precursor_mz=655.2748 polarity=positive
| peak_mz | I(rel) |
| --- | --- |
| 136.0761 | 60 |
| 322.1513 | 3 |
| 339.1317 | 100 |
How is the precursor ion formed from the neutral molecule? [2M+Na]+. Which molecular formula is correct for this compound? C17H20N2O4. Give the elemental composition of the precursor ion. C34H40N4NaO8+. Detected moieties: ester, pyridine. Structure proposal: O=C(OCCCn1ccccc1=O)c1noc2c1CCCCC2. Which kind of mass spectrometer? Bruker timsTOF Pro 2. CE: stepped 20/40/60 eV. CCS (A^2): 249.3.
